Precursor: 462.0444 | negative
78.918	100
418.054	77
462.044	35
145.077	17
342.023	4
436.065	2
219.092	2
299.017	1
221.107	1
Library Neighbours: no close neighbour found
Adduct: [M-H]-
Neutral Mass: 463.0532
Formula: C23H18BrN3O3
Smiles: Cc1cc(C=C(C#N)C(=O)Nc2cccc(Br)c2)c(C)n1-c1ccc(C(=O)O)cc1
Instrument: Orbitrap ID-X
Collision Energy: stepped or merged NCE 20/30/60
